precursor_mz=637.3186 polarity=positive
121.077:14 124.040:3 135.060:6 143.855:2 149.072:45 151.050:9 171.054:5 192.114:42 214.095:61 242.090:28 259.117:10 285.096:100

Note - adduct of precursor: [2M+Na]+. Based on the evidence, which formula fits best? C14H21N5O3. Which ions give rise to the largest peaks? 285.096 C12H14N4NaO3+, 242.090 C11H13N3NaO2+, 214.095 C10H13N3NaO+, 192.114 C10H14N3O+, 149.072 C8H9N2O+. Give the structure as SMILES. CCNC(=O)NC(=O)CN(C)CC(=O)Nc1cccc(C)n1. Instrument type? Bruker timsTOF Pro 2. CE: 60 eV. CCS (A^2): 241.2.
